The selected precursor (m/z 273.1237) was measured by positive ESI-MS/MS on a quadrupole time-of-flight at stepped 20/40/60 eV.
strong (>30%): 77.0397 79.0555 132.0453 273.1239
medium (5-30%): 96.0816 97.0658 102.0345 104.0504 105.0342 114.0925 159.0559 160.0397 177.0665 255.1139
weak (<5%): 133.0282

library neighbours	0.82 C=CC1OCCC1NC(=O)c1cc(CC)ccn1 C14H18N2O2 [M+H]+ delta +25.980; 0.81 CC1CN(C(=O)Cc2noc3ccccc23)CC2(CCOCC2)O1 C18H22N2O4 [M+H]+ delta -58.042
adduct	[M+H]+
candidate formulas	C15H16N2O3 (+1.2 ppm), C10H16F4N2O2 (+6.0 ppm), C8H13FN8O2 (+6.9 ppm), C15H19ClF2 (+7.7 ppm), C15H16F4 (-8.8 ppm); 28 CHNOPSFCl formulas within 10 ppm
formula	C15H16N2O3
precursor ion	C15H17N2O3+
neutral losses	H2O (water) to 255.1139
groups	amide; benzene ring
smiles	O=C(Cc1noc2ccccc12)NC1CC2CCC1O2
